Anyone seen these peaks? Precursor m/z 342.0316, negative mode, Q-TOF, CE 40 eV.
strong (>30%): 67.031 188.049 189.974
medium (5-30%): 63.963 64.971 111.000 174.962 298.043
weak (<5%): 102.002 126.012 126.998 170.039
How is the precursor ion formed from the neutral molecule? [M-H]-. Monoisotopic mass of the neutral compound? 343.0394. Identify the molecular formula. C13H14ClN3O4S. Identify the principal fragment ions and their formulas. 189.974 C6H5ClNO2S-; 188.049 C6H10N3O2S-; 67.031 C3H3N2-. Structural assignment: O=C(O)c1cc(Cl)cc(S(=O)(=O)NCCCn2cccn2)c1.
